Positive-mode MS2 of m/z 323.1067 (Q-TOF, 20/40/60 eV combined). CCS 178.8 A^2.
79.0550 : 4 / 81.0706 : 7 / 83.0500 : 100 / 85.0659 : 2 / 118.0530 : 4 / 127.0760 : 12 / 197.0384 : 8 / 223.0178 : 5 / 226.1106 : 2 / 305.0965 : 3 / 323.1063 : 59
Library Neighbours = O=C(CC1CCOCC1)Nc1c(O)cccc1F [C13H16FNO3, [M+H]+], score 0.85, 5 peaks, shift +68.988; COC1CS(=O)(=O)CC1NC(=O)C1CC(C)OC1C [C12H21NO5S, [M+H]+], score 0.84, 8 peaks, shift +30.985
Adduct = [M+H]+
Formula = C15H18N2O4S
Fragments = 223.0178 C9H7N2O3S+, 197.0384 C8H9N2O2S+, 118.0530 C7H6N2+, 83.0500 C5H7O+, 81.0706 C6H9+, 79.0550 C6H7+
Name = 3-(4-methanesulfonylphenyl)-5-[(oxan-4-yl)methyl]-1,2,4-oxadiazole
Smiles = CS(=O)(=O)c1ccc(-c2noc(CC3CCOCC3)n2)cc1
